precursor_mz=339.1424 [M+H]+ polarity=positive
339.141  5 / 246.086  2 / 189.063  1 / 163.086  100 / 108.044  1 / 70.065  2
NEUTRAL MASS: 338.1354
CANDIDATE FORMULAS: C18H23FO3S (-0.2 ppm), C16H17F3N4O (-1.0 ppm), C8H21F3N6O3S (+1.0 ppm), C14H22N6S2 (+1.1 ppm), C13H18N6O5 (+3.7 ppm); 28 CHNOPSFCl formulas within 5 ppm
FORMULA: C16H17F3N4O
FRAGMENTS: 163.086 C9H11N2O+
SMILES: Cc1cccc(N(C)C(=O)Cn2nc(C(F)(F)F)c3c2CCC3)n1
INSTRUMENT: Orbitrap ID-X
COLLISION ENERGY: NCE 20
